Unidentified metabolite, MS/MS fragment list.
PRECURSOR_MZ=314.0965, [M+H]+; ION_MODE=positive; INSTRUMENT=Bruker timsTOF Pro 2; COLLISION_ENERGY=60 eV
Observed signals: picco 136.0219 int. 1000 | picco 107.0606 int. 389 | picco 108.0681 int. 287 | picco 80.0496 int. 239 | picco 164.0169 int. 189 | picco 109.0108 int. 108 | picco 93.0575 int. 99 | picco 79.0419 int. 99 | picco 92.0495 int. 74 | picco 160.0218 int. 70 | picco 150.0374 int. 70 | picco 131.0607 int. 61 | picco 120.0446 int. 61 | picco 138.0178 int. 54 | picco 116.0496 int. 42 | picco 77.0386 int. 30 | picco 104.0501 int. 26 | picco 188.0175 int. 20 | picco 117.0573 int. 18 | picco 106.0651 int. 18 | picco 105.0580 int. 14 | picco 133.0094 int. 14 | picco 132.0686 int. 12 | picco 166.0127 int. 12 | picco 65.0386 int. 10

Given [M+H]+, one obtains M = 314.0965 - 1.0073 = 313.0892 Da.
52 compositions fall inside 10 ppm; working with C16H15N3O2S (+2.3 ppm; RDBE 11).
Given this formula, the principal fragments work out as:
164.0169 C8H6NOS+, loss of C8H10N2O
136.0219 C7H6NS+, loss of C9H10N2O2
109.0108 C6H5S+, loss of C10H11N3O2
108.0681 C6H8N2+, loss of C10H8NO2S
107.0606 C6H7N2+, loss of C10H9NO2S
93.0575 C6H7N+, loss of C10H9N2O2S
92.0495 C6H6N+, loss of C10H10N2O2S
80.0496 C5H6N+, loss of C11H10N2O2S
79.0419 C5H5N+, loss of C11H11N2O2S
Substructures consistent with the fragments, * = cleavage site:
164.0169 *C1Sc2ccccc2NC1=O
109.0108 *Sc1ccccc1*
108.0681 *NCc1ccncc1
107.0606 *NCc1ccncc1
Solution: 2-(3-oxo-3,4-dihydro-2H-1,4-benzothiazin-2-yl)-N-[(pyridin-4-yl)methyl]acetamide (C16H15N3O2S), SMILES O=C(CC1Sc2ccccc2NC1=O)NCc1ccncc1.
